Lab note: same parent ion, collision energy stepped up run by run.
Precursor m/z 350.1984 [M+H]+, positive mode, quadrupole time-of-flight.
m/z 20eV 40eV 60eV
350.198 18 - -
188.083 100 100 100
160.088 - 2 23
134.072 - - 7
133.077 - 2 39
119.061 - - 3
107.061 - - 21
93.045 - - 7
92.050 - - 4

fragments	188.083 C10H10N3O+, 160.088 C9H10N3+
formula	C20H23N5O
smiles	Cc1cc(C)n2nc(C)c(C(=O)N3CC(N)C(c4ccccc4)C3)c2n1
name	(3S,4R)-4-phenyl-1-{2,5,7-trimethylpyrazolo[1,5-a]pyrimidine-3-carbonyl}pyrrolidin-3-amine
